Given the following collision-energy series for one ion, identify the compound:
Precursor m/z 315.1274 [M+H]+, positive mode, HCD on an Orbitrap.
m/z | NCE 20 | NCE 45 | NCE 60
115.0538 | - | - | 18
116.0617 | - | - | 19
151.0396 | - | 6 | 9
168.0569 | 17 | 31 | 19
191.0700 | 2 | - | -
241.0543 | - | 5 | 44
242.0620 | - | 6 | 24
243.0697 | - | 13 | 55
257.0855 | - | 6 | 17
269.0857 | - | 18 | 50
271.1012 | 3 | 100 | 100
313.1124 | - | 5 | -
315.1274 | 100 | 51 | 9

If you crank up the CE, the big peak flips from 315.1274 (C16H19N4OS+) to 271.1012 (C14H15N4S+).
1. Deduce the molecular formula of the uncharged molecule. C16H18N4OS
2. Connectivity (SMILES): N#Cc1sc2nc(N3CCOCC3)c3c(c2c1N)CCCC3
3. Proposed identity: 1-amino-5-(4-morpholinyl)-6,7,8,9-tetrahydrothieno[2,3-c]isoquinoline-2-carbonitrile
